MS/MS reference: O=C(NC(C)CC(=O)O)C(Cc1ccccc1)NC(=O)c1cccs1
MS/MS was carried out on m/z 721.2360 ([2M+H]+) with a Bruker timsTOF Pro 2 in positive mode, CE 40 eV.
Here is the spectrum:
- large (> 30 %): 104.0716 [C4H10NO2+],230.0639 [C13H12NOS+],258.0581 [C14H12NO2S+]
- small (≤ 5 %): 221.0796
